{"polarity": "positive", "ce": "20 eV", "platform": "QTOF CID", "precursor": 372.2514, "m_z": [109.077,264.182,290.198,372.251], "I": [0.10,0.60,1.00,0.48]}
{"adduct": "[M+H]+", "formula": "C19H29N7O", "fragments": "290.198 C15H24N5O+; 264.182 C13H22N5O+; 109.077 C6H9N2+", "smiles": "Cc1nc(C(=O)N(C)C)nc(N2CCC(NC(C)c3nccn3C)C2)c1C"}
